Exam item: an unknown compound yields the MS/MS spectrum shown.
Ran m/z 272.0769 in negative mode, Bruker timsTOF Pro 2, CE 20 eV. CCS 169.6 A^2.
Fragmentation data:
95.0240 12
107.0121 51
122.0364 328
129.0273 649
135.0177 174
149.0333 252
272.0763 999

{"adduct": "[M-H]-", "formula": "C10H10F3N5O", "smiles": "c1c(NC(=O)Cn2ccc(C(F)(F)F)n2)cnn1C", "name": "N-(1-methyl-1H-pyrazol-4-yl)-2-[3-(trifluoromethyl)-1H-pyrazol-1-yl]acetamide"}
